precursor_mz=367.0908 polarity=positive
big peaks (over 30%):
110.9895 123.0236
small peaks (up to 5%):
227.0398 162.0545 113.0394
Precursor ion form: [M+H]+. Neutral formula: C20H15FN2O2S. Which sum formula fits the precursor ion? C20H16FN2O2S+. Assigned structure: O=C(Nc1ccc2c(c1)N(C(=O)c1cccs1)CC2)c1ccc(F)cc1. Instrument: Orbitrap ID-X. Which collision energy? NCE 60.
